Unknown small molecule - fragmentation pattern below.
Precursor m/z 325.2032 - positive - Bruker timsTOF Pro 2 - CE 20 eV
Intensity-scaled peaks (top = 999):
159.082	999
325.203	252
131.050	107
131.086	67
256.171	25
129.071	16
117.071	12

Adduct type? [M+H]+
Anyone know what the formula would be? C19H24N4O
Structure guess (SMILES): O=C(c1ccccc1C1CCC1)N1CCCC(Cn2cncn2)C1
